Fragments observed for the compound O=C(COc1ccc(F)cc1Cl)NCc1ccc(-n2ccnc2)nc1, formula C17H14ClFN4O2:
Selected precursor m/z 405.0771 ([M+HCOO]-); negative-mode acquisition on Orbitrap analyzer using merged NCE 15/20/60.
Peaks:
- INTENSE: 144.9855; 359.0714 [C17H13ClFN4O2-]
- MODERATE: 44.9977; 109.0090 [C6H2FO-]
- FAINT: 67.0296 [C3H3N2-]; 144.0561 [C8H6N3-]; 214.0615 [C11H8N3O2-]; 301.0659
